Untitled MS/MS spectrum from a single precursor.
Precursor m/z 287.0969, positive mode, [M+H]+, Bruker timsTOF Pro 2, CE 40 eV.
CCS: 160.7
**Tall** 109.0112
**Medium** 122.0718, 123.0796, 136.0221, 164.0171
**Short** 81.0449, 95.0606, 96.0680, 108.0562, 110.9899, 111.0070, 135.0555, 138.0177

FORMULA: C14H14N4OS
SMILES: c1csc(-c2nc(CN3CCn4ccnc4C3)co2)c1
